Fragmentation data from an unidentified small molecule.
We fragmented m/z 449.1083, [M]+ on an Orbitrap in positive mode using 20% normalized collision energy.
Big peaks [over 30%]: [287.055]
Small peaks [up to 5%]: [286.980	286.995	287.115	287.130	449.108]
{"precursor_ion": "C21H21O11+", "fragments": "287.055 C15H11O6+", "neutral_losses": "C6H10O5 (an anhydrohexose) to 287.055", "formula": "C21H21O11+", "class": "Flavonoids / Flavonoid glycosides", "np_class": "Shikimates and Phenylpropanoids; Flavonoids; Anthocyanidins", "groups": "phenol, alcohol, glycoside, benzene ring", "smiles": "OCC1OC(Oc2cc3c(O)cc(O)cc3[o+]c2-c2ccc(O)c(O)c2)C(O)C(O)C1O", "reported_from": "Vitis vinifera, Vaccinium myrtillus and others"}
